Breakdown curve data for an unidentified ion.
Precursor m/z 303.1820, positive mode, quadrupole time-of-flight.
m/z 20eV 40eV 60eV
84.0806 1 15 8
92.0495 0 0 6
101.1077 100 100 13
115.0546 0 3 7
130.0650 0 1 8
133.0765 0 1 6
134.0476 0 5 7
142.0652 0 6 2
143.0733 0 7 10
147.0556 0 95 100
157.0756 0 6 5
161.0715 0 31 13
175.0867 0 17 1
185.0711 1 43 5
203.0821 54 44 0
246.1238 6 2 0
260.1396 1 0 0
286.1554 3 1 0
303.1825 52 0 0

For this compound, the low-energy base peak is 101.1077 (C5H13N2+) and the high-energy base peak is 147.0556 (C8H7N2O+).
Precursor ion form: [M+H]+. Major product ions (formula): 203.0821 C11H11N2O2+, 185.0711 C11H9N2O+, 175.0867 C10H11N2O+, 161.0715 C9H9N2O+, 147.0556 C8H7N2O+, 101.1077 C5H13N2+, 84.0806 C5H10N+. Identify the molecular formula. C16H22N4O2. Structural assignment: CC1CN(C(=O)CCCc2ccc3[nH]c(=O)[nH]c3c2)CCN1. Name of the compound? 5-[4-(3-methylpiperazin-1-yl)-4-oxobutyl]-2,3-dihydro-1H-1,3-benzodiazol-2-one.
